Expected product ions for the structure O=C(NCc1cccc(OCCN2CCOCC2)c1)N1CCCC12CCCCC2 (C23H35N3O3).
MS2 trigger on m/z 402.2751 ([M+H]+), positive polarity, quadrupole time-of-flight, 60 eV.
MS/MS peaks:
263.139 : 8 C14H19N2O3+
166.123 : 20 C10H16NO+
138.128 : 8 C9H16N+
123.117 : 7 C9H15+
122.097 : 10 C8H12N+
114.092 : 100 C6H12NO+
112.076 : 31 C6H10NO+
86.061 : 10 C4H8NO+
84.081 : 16 C5H10N+
81.070 : 51 C6H9+
79.055 : 12 C6H7+
70.066 : 14 C4H8N+
CCS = 192.1
